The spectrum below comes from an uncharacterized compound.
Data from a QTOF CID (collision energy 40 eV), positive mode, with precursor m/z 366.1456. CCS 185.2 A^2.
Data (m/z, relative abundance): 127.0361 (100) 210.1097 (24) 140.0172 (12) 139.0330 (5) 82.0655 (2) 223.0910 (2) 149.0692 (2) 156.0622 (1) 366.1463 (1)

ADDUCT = [M+H]+
FORMULA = C18H21F2N3OS
SMILES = C1CC(NC(=O)c2nc(C)sc2C)CCN1Cc1ccc(F)c(F)c1
